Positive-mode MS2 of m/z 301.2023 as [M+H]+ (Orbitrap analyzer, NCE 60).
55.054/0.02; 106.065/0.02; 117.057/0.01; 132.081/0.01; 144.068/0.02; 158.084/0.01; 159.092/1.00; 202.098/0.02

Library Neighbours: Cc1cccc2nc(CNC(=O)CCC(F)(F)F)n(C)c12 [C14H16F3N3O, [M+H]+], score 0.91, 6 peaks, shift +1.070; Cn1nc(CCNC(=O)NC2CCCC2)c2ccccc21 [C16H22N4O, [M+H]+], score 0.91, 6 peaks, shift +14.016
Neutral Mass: 300.1950
Formula: C17H24N4O
Groups: urea, benzene ring, imidazole
Smiles: Cc1ccc2c(c1)nc(CNC(=O)NCC1CCCC1)n2C
